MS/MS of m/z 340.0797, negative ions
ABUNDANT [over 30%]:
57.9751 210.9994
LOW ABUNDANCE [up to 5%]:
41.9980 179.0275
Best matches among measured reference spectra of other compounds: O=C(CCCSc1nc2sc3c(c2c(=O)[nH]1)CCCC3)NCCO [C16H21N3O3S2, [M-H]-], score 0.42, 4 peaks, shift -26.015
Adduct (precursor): [M-H]-
Deduce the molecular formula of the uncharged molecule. C14H19N3O3S2
Give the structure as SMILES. Cc1sc2nc(SCCCC(=O)NCCO)[nH]c(=O)c2c1C
Which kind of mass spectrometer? Orbitrap ID-X
Energy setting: NCE 60%
